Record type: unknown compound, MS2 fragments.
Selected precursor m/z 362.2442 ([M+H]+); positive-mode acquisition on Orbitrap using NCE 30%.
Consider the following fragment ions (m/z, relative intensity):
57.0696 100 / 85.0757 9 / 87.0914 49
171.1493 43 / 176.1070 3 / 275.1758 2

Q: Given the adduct [M+H]+, what is the neutral mass? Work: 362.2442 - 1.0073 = 361.2369 Da.
Formula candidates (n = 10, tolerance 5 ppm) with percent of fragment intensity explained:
C13H31N9OS -0.8 ppm, 99%
C20H31N3O3 +1.1 ppm, 100%
C17H32FN3O4 -2.1 ppm, 98%
C15H32ClN7O +3.4 ppm, 99%
C14H32N7O2P +3.9 ppm, 99%
Top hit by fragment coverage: C20H31N3O3 [+1.1 ppm, RDBE 7]
Explaining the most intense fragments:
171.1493 C9H19N2O+, loss of C11H13NO2
87.0914 C4H11N2+, loss of C16H21NO3
85.0757 C4H9N2+, loss of C16H23NO3
57.0696 C4H9+, loss of C16H23N3O3; butyl cation
Candidate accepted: COc1cccc(CCCNC(=O)N2CCN(C(=O)C(C)(C)C)CC2)c1, C20H31N3O3.
